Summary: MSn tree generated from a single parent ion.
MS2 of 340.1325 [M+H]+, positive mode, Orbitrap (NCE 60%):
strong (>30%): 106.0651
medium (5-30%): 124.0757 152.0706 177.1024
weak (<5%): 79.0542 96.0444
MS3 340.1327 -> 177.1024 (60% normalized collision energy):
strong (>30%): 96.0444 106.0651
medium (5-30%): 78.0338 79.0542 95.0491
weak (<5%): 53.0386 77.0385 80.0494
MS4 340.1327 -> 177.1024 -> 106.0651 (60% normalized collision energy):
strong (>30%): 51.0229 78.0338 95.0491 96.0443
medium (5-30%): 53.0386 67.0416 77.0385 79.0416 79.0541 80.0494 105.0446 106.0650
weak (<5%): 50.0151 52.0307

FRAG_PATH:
C15H22N3O4S+ -(C5H9NO3S)-> C10H13N2O+ -(C3H5NO)-> C7H8N+
Question: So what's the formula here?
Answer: C15H21N3O4S
Question: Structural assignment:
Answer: CCc1cccnc1C(=O)NC(C)C(=O)N1CCS(=O)(=O)CC1
